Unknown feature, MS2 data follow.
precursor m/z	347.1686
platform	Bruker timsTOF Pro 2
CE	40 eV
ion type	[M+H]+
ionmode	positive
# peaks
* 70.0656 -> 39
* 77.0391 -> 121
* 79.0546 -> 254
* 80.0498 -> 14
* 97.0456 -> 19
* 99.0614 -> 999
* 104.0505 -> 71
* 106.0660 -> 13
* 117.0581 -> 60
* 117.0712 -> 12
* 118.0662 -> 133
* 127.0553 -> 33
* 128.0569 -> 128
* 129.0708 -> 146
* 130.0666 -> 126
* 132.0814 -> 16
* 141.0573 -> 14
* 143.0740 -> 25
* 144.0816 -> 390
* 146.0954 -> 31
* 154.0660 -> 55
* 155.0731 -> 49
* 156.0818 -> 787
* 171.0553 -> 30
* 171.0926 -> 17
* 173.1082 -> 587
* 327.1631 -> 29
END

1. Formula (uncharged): C18H20F2N4O
2. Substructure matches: amide; benzene ring
3. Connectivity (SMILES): O=C(C1CCCC(F)(F)C1)N1CCc2c(nnn2-c2ccccc2)C1
4. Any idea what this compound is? 5-(3,3-difluorocyclohexanecarbonyl)-1-phenyl-1H,4H,5H,6H,7H-[1,2,3]triazolo[4,5-c]pyridine
